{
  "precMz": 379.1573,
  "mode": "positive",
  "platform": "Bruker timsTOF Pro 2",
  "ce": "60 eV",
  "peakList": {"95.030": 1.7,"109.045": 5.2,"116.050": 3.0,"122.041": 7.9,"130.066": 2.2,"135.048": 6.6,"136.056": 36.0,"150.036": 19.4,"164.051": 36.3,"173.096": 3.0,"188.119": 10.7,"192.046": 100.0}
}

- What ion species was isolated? [M+H]+
- Formula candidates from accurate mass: C21H19FN4O2 (+2.2 ppm), C10H28Cl2N8OS (+4.3 ppm), C18H23FN4O2S (-6.7 ppm); 112 CHNOPSFCl formulas within 10 ppm
- What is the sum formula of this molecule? C21H19FN4O2
- Peak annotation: 192.046 C10H7FNO2+; 164.051 C9H7FNO+; 150.036 C8H5FNO+; 136.056 C8H7FN+; 122.041 C7H5FN+
- Which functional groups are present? amide, lactam, benzene ring, pyrazole, aryl fluoride
- Give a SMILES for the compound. Cc1ccccc1-c1cc(NC(=O)c2cc3c(cc2F)NC(=O)CC3)n(C)n1
